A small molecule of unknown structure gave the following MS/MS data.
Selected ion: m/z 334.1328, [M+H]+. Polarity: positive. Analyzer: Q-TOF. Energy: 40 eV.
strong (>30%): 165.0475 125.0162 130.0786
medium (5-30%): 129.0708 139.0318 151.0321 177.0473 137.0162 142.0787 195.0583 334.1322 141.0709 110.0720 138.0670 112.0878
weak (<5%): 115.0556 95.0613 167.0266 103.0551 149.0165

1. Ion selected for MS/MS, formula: C17H21ClN3O2+
2. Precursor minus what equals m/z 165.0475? C7H11N3O2
3. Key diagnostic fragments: 125.0162 = chlorobenzyl
4. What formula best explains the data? C17H20ClN3O2
5. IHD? 9
6. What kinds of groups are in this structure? amide, benzene ring, pyrazole, aryl chloride
7. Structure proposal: CCn1cc(NC(=O)C2(c3cccc(Cl)c3)CCOCC2)cn1
